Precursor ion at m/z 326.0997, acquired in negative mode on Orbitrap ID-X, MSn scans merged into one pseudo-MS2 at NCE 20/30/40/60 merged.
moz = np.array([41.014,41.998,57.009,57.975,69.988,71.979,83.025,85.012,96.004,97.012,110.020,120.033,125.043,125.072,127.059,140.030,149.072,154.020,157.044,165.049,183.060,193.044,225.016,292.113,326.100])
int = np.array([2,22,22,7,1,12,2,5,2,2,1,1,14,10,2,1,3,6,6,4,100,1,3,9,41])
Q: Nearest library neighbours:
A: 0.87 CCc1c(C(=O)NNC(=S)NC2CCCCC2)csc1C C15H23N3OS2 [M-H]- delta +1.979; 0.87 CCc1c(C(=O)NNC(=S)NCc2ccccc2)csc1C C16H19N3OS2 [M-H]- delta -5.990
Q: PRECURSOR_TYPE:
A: [M-H]-
Q: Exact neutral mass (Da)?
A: 327.1075
Q: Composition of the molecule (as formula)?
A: C14H21N3O2S2
Q: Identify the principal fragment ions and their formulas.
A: 183.060 C8H11N2OS-, 125.043 C7H9S-, 71.979 CN2S-, 57.009 CHN2O-, 41.998 CNO-
Q: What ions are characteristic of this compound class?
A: 41.998 = cyanate
Q: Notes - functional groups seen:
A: amide, thiophene
Q: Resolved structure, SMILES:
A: CCc1c(C(=O)NNC(=S)NCC2CCCO2)csc1C
